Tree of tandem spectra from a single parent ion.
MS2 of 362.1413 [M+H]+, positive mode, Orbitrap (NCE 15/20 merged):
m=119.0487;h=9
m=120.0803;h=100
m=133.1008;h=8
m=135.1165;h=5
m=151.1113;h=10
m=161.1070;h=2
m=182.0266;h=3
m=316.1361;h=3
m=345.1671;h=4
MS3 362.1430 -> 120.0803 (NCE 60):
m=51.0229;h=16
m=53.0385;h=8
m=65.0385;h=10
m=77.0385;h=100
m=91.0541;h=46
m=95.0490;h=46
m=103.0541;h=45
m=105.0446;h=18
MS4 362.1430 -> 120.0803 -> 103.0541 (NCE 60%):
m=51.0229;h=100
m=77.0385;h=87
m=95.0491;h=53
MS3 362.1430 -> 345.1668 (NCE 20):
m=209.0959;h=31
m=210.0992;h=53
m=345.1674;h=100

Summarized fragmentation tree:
C19H24NO4S+ -(C11H14O4S)-> C8H10N+ -(H3N)-> C8H7+
{"formula": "C19H23NO4S", "smiles": "Cc1cc(C)c(C)c(S(=O)(=O)NC(Cc2ccccc2)C(=O)O)c1C"}
